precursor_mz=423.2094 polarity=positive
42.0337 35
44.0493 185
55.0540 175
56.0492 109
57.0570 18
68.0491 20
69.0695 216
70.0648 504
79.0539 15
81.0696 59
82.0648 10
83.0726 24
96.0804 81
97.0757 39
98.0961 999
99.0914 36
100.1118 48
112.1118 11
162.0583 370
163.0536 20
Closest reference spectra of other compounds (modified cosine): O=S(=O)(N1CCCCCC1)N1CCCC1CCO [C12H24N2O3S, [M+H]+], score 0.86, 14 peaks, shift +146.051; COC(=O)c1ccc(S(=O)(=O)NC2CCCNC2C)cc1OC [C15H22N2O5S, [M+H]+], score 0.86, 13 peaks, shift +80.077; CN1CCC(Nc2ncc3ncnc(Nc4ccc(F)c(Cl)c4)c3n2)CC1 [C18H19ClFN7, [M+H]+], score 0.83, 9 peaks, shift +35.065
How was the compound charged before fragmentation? [M+H]+
Which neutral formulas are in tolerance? C17H34N4O4S2 (-0.1 ppm), C21H33ClF2O4 (-3.4 ppm), C14H27FN8O6 (-3.9 ppm), C21H26N8S (+4.8 ppm); 58 CHNOPSFCl formulas within 5 ppm
MolecularFormula: C17H34N4O4S2
Formula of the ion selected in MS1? C17H35N4O4S2+
Predicted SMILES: O=S(=O)(N1CCCCCC1)N1CCCN(S(=O)(=O)N2CCCCCC2)CC1
MS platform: Orbitrap ID-X
Which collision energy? 60% (normalized)
